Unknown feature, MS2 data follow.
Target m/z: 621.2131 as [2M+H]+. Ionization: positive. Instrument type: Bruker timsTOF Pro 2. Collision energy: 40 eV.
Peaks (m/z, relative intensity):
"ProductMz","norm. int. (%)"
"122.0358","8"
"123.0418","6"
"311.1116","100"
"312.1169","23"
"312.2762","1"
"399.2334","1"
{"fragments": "311.1116 C14H14F3N4O+", "formula": "C14H13F3N4O", "groups": "amide, benzene ring, trifluoromethyl", "smiles": "Nc1nccnc1C(=O)Nc1ccccc1CCC(F)(F)F", "name": "3-amino-N-[2-(3,3,3-trifluoropropyl)phenyl]pyrazine-2-carboxamide"}
